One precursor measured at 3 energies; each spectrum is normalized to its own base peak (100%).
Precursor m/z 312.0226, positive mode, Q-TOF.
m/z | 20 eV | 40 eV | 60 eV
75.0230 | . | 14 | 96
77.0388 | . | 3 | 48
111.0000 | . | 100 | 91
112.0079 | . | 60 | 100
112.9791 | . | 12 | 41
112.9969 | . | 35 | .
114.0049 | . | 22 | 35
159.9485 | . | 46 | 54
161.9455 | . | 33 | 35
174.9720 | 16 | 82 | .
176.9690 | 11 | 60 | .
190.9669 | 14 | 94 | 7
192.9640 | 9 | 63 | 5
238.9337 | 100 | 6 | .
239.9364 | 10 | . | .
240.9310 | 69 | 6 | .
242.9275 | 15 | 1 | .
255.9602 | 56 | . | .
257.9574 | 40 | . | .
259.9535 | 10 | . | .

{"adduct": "[M+H]+", "fragments": "255.9602 C7H8Cl2NO3S+; 238.9337 C7H5Cl2O3S+; 174.9720 C7H5Cl2O+; 159.9485 C6H2Cl2O+; 111.0000 C6H4Cl+; 77.0388 C6H5+", "formula": "C11H15Cl2NO3S", "smiles": "COc1cc(Cl)c(S(=O)(=O)NCC(C)C)cc1Cl"}
